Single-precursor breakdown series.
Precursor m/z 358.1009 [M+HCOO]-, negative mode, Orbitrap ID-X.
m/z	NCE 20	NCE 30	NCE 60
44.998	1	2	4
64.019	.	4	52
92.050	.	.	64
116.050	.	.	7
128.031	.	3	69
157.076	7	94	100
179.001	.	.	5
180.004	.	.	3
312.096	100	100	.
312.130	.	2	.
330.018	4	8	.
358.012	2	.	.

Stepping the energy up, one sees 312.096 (C17H12F2N3O-) lose its lead to 157.076 (C10H9N2-).
formula: C17H13F2N3O
smiles: Cc1c(C(=O)Nc2cc(F)cc(F)c2)cnn1-c1ccccc1
